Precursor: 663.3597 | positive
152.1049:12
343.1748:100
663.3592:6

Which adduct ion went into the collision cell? [2M+Na]+
Formula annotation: C16H24N4O3
Can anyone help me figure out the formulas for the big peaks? 343.1748 C16H24N4NaO3+, 152.1049 C7H15NNaO+
Structural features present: alcohol, urea, pyrrolidine, pyrimidine
Deduced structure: CC(C)(O)C1CCCN1C(=O)NCc1ncc2c(n1)CCOC2
MS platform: Bruker timsTOF Pro 2
Which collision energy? 20/40/60 eV combined
CCS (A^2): 246.9
